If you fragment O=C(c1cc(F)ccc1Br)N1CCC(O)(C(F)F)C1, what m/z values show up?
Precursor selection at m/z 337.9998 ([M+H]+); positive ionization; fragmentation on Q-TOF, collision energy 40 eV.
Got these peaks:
strong (>30%): 200.935
medium (5-30%): 172.940 [C6H3BrF+]
